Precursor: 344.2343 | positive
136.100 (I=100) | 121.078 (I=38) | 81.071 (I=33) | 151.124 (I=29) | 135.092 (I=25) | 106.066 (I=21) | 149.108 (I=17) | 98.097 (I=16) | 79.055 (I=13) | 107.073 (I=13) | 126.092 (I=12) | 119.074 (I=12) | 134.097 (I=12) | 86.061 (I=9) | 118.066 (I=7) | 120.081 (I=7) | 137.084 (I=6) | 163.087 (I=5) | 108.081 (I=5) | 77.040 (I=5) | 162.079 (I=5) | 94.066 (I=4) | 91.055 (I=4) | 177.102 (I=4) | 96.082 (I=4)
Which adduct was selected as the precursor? [M+H]+. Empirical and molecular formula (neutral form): C20H29N3O2. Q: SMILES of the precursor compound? Cc1c(NC(=O)C2CCC(NC(=O)C3CC3)CC2)cccc1N(C)C. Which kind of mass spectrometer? Bruker timsTOF Pro 2. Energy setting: 60 eV. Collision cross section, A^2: 200.9.
